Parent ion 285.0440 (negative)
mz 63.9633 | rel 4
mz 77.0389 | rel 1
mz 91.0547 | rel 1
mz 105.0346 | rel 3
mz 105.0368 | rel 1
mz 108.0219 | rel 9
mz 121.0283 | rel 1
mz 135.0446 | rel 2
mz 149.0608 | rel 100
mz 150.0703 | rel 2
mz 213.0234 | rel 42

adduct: [M-H]-
formula: C12H14O6S
precursor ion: C12H13O6S-
fragments: 213.0234 C9H9O4S-; 149.0608 C9H9O2-; 108.0219 C6H4O2-; 63.9633 O2S-
smiles: O=C(O)CCS(=O)(=O)c1ccc2c(c1)OCCCO2
instrument: Bruker timsTOF Pro 2
collision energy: 40 eV
ccs: 155.0
